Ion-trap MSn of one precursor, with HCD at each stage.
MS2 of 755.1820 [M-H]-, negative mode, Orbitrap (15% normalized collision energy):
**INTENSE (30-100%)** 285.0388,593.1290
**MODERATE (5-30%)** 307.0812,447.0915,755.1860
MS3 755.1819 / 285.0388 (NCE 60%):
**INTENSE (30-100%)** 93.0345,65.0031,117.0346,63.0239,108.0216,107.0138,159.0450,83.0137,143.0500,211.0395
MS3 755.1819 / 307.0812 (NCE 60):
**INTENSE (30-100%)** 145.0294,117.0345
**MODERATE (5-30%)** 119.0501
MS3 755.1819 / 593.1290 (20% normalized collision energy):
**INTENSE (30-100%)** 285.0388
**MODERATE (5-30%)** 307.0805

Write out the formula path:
C36H35O18-, minus C21H26O12 gives C15H9O6-
C36H35O18-, minus C21H20O11 gives C15H15O7-
C36H35O18-, minus C6H10O5 gives C30H25O13-
Q: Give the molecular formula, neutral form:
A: C36H36O18
Q: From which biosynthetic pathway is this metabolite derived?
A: Shikimates and Phenylpropanoids / Flavonoids / Flavonols
Q: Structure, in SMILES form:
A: O=C(C=Cc1ccc(O)cc1)OC1C(Oc2c(-c3ccc(O)cc3)oc3cc(OC4OC(CO)C(O)C(O)C4O)cc(O)c3c2=O)OC(CO)C(O)C1O
Q: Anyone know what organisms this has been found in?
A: Ononis vaginalis, Allium victorialis
